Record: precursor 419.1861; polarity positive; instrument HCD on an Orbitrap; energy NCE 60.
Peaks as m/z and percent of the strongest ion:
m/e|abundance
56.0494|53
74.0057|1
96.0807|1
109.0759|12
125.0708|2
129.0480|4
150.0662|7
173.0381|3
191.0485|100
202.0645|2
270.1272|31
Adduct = [M+H]+
Formula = C19H26N6O3S
Smiles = CCn1cc(S(=O)(=O)N2CCC(COc3ccc4nc(C)cn4n3)CC2)nc1C
